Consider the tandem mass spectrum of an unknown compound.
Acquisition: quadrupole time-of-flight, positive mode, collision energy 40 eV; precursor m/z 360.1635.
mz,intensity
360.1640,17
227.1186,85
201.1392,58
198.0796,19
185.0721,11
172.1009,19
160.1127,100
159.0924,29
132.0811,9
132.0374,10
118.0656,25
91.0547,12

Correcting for [M+H]+, the parent compound comes out at 360.1635 - 1.0073 = 359.1562 Da.
62 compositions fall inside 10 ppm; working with C18H19F2N5O (+1.3 ppm; RDBE 11).
Key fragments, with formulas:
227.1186 C14H15N2O+, loss of C4H5F2N3
201.1392 C13H17N2+, loss of C5H3F2N3O
185.0721 C11H9N2O+, loss of C7H11F2N3
132.0374 C4H4F2N3+, loss of C14H16N2O
91.0547 C7H7+, loss of C11H13F2N5O
The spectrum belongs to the C18H19F2N5O compound CCCc1c(C(=O)Nc2cnn(C(F)F)c2)cnn1-c1ccc(C)cc1.
